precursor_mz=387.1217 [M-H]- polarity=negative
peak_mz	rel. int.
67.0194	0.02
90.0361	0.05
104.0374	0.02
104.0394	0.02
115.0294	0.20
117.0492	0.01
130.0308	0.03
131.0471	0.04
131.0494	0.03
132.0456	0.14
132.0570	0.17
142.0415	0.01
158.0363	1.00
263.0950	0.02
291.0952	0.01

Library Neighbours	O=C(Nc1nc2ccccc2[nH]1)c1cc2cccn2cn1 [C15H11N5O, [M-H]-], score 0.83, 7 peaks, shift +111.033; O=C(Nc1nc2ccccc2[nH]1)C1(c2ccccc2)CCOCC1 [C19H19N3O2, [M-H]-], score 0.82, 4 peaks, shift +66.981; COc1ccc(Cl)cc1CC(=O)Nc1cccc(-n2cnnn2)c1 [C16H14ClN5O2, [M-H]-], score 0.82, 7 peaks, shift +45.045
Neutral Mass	388.1284
Candidate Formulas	C14H21ClF4N4O2 (+0.2 ppm), C18H25ClO7 (+0.2 ppm), C20H16N6O3 (+1.5 ppm), C17H20ClF3N4O (+3.1 ppm), C18H23F3N2S2 (+9.0 ppm); 140 CHNOPSFCl formulas within 10 ppm
Formula	C20H16N6O3
Groups	amide, benzene ring, furan
Smiles	Cc1ccc(C(=O)Nc2cccc(-n3cnnn3)c2)cc1NC(=O)c1ccco1
Instrument	Bruker timsTOF Pro 2
Collision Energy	60 eV
Ccs	202.1
